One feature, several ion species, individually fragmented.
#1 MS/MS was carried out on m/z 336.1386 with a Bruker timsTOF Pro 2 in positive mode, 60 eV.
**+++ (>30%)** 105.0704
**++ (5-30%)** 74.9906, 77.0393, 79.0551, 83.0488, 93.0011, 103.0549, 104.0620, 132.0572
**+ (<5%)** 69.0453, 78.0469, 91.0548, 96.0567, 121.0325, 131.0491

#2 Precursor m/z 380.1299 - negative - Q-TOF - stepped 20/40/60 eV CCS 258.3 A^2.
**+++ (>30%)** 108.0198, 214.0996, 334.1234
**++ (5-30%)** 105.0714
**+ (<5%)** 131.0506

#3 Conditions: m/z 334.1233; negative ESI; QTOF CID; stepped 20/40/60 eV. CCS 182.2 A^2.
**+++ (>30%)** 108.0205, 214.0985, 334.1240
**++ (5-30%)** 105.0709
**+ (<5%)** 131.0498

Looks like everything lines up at 335.1313 from 336.1386 as [M+H]+; 335.1317 from 380.1299 as [M+HCOO]-; 335.1306 from 334.1233 as [M-H]- neutral.
Question: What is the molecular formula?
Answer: C16H21N3O3S
Question: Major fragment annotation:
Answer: from the [M-H]- precursor, 214.0985 C12H12N3O-; 108.0205 C4H2N3O-; 105.0709 C8H9-
Question: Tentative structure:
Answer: CCS(=O)(=O)CCn1cc(NC(=O)Cc2ccccc2C)cn1
